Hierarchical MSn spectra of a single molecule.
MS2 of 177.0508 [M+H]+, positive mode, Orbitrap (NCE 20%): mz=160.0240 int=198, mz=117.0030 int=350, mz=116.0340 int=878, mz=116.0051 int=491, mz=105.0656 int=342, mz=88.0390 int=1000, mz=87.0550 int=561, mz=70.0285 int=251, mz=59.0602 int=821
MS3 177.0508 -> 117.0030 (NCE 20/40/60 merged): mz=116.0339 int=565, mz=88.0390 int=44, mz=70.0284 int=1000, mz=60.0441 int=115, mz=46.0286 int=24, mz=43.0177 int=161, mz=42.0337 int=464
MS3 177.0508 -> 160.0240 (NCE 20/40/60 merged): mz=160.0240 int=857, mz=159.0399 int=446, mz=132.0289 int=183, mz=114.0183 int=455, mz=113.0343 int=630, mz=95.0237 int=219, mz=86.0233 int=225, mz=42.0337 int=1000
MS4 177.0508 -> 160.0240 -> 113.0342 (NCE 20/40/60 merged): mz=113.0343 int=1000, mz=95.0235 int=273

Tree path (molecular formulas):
C5H9N2O5+ -(H3N)-> C5H6NO5+
MolecularFormula: C5H8N2O5
What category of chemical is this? Amino acids, peptides, and analogues
Which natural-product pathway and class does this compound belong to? Amino acids and Peptides / Small peptides / Aminoacids
Structure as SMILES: NC(CNC(=O)C(=O)O)C(=O)O
Which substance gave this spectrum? Dencichin
